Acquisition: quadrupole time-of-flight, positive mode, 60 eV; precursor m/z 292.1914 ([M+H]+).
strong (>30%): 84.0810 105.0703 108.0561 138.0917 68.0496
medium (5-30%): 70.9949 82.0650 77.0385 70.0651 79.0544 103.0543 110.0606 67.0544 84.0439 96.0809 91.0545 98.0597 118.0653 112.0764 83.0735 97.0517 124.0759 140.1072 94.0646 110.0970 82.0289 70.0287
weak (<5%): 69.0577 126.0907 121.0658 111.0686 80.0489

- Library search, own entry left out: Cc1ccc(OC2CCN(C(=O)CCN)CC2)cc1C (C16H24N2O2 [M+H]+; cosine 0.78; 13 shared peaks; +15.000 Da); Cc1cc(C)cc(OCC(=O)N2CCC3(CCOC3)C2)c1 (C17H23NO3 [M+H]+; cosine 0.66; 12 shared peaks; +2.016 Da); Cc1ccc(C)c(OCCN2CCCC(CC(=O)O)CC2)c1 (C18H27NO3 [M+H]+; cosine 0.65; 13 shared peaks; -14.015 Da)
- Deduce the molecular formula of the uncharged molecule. C17H25NO3
- What's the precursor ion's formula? C17H26NO3+
- Which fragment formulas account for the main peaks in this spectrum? 138.0917 C8H12NO+; 108.0561 C7H8O+; 105.0703 C8H9+; 84.0810 C5H10N+; 82.0650 C5H8N+; 77.0385 C6H5+; 70.0651 C4H8N+; 68.0496 C4H6N+
- Indicative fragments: 84.0810 = tetrahydropyridinium (piperidine type); 77.0385 = phenyl
- Does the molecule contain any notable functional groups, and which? amide, methoxy, benzene ring, piperidine
- Molecular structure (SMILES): COCCC(=O)N1CCC(Oc2c(C)cccc2C)CC1
